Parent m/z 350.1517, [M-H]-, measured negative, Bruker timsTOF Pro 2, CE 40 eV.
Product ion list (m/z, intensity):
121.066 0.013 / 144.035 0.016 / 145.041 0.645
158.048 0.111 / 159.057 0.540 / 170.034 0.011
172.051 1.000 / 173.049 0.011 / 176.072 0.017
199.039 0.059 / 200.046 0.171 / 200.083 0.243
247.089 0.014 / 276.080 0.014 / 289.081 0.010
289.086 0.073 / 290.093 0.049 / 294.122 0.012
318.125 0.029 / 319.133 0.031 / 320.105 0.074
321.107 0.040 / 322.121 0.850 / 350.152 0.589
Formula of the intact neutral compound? C20H21N3O3. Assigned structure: C(C)N(Cc1nc2ccccc2c(=O)[nH]1)C(=O)c1cccc(COC)c1. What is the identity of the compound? N-ethyl-3-(methoxymethyl)-N-[(4-oxo-3,4-dihydroquinazolin-2-yl)methyl]benzamide.
